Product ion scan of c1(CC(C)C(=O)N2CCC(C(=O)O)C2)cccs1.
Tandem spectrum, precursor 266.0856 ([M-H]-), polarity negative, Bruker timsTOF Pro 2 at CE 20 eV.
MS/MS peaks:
266.0858 999 C13H16NO3S-
222.0957 730 C12H16NOS-
168.0481 85 C8H10NOS-
150.0926 498 C9H12NO-
125.0430 132 C7H9S-
114.0564 123 C5H8NO2-
96.0450 134 C5H6NO-
Collision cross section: 175.5
